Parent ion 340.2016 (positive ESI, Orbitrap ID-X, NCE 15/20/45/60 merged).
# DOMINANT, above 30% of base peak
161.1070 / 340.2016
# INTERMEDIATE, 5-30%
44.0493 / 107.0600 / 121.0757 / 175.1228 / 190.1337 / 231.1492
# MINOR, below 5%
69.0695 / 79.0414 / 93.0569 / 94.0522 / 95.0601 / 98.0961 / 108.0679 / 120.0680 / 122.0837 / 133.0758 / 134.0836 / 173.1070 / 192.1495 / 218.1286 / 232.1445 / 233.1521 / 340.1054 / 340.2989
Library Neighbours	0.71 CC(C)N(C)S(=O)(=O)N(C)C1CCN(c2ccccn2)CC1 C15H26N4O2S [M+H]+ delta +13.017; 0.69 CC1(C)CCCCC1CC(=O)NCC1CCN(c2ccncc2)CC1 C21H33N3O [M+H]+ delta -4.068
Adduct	[M+H]+
Formula	C20H25N3O2
Fragments	231.1492 C14H19N2O+; 161.1070 C10H13N2+; 107.0600 C6H7N2+
Smiles	c1ccc(OCC(=O)NCC2CCN(c3ccncc3)CC2)c(C)c1
